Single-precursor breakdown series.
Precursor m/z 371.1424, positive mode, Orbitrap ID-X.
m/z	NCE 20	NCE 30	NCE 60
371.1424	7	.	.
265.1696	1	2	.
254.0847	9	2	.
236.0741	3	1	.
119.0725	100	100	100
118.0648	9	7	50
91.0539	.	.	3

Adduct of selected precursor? [M+H]+
Note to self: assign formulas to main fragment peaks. 119.0725 C8H9N+; 118.0648 C8H8N+
Molecular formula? C20H22N2O3S
Identity: 1-[7-(2,3-dihydro-1H-indole-1-sulfonyl)-2,3,4,5-tetrahydro-1H-3-benzazepin-3-yl]ethan-1-one
Please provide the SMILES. c1ccc2c(c1)N(S(=O)(=O)c1ccc3c(c1)CCN(C(C)=O)CC3)CC2
